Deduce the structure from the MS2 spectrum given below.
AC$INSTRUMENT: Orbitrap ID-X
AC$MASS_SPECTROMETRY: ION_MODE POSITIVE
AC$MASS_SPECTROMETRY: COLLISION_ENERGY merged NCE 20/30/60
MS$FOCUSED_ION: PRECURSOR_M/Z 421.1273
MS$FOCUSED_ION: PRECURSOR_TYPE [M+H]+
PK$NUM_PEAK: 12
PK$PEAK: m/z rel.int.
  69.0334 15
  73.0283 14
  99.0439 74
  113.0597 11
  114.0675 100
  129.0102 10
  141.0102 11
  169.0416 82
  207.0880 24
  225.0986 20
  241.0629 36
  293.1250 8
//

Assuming [M+H]+, subtracting the adduct gives 421.1273 - 1.0073 = 420.1200 Da for the neutral.
117 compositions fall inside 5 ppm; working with C19H21ClN4O5 (-0.1 ppm; RDBE 11).
Here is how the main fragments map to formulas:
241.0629 C12H14ClO3+, loss of C7H8N4O2
207.0880 C9H11N4O2+, loss of C10H11ClO3
169.0416 C9H10ClO+, loss of C10H12N4O4
114.0675 C6H10O2+, loss of C13H12ClN4O3
99.0439 C5H7O2+, loss of C14H15ClN4O3
These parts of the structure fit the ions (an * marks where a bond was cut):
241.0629 *CCOC(=O)C(C)(C)Oc1ccc(Cl)cc1
207.0880 *CCn1cnc2c1c(=O)n(C)c(=O)n2C
169.0416 *C(C)(C)Oc1ccc(Cl)cc1
114.0675 *CCOC(=O)C(*)(C)C
Verdict: Etofylline clofibrate, formula C19H21ClN4O5, SMILES Cn1c(=O)c2c(ncn2CCOC(=O)C(C)(C)Oc2ccc(Cl)cc2)n(C)c1=O.
Based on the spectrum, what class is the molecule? Purines and purine derivatives
